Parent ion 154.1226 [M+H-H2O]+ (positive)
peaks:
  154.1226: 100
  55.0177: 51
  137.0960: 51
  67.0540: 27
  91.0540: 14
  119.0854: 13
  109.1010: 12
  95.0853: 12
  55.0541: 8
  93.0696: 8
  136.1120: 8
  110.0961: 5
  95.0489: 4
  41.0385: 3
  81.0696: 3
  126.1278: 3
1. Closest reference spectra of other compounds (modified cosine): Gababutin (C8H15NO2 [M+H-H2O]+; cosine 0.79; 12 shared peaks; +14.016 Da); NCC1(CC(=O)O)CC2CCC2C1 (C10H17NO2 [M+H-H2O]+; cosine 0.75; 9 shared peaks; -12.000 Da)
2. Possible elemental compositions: C9H17NO2 (-0.2 ppm)
3. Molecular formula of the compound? C9H17NO2
4. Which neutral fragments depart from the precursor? H3N (ammonia) to 137.0960
5. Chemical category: Carboxylic acids and derivatives / Amino acids, peptides, and analogues
6. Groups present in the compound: carboxylic acid; primary amine
7. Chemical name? gabapentin
8. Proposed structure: NCC1(CC(=O)O)CCCCC1
9. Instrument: Orbitrap ID-X
10. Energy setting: NCE 20/30/60 merged
